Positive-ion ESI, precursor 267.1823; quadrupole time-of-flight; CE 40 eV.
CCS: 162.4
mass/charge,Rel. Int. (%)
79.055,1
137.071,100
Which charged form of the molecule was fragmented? [M+H]+. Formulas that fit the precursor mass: C10H23FN4O3 (-1.5 ppm), C13H22N4O2 (+2.8 ppm), C8H23ClN8 (+6.0 ppm); 7 CHNOPSFCl formulas within 10 ppm. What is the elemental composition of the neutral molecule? C13H22N4O2. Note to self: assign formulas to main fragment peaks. 137.071 C7H9N2O+. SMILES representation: Cc1nn(C)c(C)c1C(=O)N1CC(O)C(N(C)C)C1.
